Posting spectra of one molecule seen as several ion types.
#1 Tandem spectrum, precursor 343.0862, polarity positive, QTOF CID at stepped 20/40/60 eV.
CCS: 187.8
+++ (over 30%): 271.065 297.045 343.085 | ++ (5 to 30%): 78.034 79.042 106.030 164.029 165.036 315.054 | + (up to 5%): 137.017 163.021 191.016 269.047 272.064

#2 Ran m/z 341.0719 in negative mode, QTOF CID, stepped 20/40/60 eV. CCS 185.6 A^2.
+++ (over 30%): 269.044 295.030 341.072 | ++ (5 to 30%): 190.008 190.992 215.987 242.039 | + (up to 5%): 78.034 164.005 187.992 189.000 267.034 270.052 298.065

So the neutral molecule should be 342.0789 from 343.0862 as [M+H]+; 342.0792 from 341.0719 as [M-H]-.
1. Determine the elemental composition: C16H14N4O3S
2. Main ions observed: from the [M+H]+ precursor, 315.054 C14H11N4O3S+; 297.045 C14H9N4O2S+; 271.065 C13H11N4OS+; 106.030 C6H4NO+; 79.042 C5H5N+
3. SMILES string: n1ccc(C(=O)Nc2ccc3nc(NC(=O)OCC)sc3c2)cc1
